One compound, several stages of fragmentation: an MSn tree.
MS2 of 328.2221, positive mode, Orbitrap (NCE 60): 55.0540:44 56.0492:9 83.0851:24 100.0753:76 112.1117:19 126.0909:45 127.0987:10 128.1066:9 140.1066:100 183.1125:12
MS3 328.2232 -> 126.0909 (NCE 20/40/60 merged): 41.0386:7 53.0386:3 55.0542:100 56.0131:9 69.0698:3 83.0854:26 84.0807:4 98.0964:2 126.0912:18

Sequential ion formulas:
C16H30N3O4+ -(C9H18N2O3)-> C7H12NO+
- Which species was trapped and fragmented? [M+H]+
- Suggest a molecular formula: C16H29N3O4
- Best-matching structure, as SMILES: C1(C)CCN(C(=O)C(=O)NCC(C)(O)CN2CCOCC2)CC1
